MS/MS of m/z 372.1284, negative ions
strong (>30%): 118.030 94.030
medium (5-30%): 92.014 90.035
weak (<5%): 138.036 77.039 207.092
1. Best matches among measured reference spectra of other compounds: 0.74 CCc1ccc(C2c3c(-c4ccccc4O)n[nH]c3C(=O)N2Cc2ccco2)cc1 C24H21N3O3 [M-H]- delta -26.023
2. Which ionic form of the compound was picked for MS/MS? [M-H]-
3. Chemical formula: C18H17F2N5O2
4. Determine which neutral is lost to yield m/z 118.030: C11H12F2N4O
5. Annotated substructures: amide, benzene ring, pyridine
6. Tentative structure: O=C(c1cccc(OCC(F)F)n1)N(Cc1ccccc1)Cc1c[nH]nn1
7. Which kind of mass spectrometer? Bruker timsTOF Pro 2
8. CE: 60 eV
9. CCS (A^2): 188.8
